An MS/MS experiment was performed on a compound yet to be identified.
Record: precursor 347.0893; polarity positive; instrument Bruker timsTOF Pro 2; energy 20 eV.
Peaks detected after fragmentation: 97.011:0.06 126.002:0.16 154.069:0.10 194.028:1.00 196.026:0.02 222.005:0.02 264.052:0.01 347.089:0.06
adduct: [M+H]+
precursor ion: C17H19N2O2S2+
fragments: 194.028 C9H8NO2S+; 154.069 C8H12NS+; 126.002 C5H4NOS+; 97.011 C5H5S+
formula: C17H18N2O2S2
rdbe: 10
smiles: O=C(Nc1ccc(C(=O)N(Cc2ccsc2)C2CC2)s1)C1CC1
